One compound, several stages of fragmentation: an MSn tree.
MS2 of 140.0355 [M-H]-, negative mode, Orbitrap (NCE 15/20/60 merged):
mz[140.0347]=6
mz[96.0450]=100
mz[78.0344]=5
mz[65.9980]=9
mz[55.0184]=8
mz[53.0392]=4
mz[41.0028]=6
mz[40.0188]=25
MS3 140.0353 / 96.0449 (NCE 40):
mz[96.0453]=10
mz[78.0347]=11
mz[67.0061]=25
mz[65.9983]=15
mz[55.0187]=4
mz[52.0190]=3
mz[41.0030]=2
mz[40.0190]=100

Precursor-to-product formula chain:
C6H6NO3-, minus CO2 gives C5H6NO-
Molecular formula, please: C6H7NO3. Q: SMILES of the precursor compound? CCc1oncc1C(=O)O.
